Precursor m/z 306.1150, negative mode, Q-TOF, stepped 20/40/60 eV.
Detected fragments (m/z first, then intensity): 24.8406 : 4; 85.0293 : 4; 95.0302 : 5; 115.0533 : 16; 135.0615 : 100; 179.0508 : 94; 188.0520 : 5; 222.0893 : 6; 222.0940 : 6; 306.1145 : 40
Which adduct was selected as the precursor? [M-H]-. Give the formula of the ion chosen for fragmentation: C16H17FNO4-. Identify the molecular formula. C16H18FNO4. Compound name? 2-{4-[1-(3-fluorophenyl)cyclopropanecarbonyl]morpholin-2-yl}acetic acid. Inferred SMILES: O=C(O)CC1CN(C(=O)C2(c3cccc(F)c3)CC2)CCO1.
